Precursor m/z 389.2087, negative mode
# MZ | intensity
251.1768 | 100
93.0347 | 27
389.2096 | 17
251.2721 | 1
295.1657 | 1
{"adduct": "[M-H]-", "neutral_mass": "390.2155", "formula": "C21H30N2O5", "rdbe": "8", "smiles": "CC(C)(C)C(=O)N1CCC(C(=O)NC(C)(COc2ccccc2)C(=O)O)CC1", "instrument": "Bruker timsTOF Pro 2", "collision_energy": "20 eV", "ccs": "201.8"}
